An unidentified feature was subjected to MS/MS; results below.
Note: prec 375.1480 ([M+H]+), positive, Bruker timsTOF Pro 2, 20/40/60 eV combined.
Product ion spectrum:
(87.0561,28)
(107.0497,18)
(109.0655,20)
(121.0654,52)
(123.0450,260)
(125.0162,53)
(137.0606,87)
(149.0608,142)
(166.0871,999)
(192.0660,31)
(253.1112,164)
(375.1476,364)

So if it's [M+H]+, the molecule itself is 375.1480 - 1.0073 = 374.1407 Da.
Mass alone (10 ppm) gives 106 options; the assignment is C20H23ClN2O3, error +2.7 ppm, RDBE 10.
Fragment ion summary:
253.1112 C13H18ClN2O+, loss of C7H6O2
166.0871 C9H12NO2+, loss of C11H12ClNO
149.0608 C9H9O2+, loss of C11H15ClN2O
137.0606 C8H9O2+, loss of C12H15ClN2O
125.0162 C7H6Cl+, loss of C13H18N2O3; chlorobenzyl
123.0450 C7H7O2+, loss of C13H17ClN2O
121.0654 C8H9O+, loss of C12H15ClN2O2
Which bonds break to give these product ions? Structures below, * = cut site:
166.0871 *N1CCOc2cc(O)ccc2C1
149.0608 *CCOc1cc(O)ccc1C*
ID: CC(C)(CNC(=O)N1CCOc2cc(O)ccc2C1)c1cccc(Cl)c1  FORMULA: C20H23ClN2O3
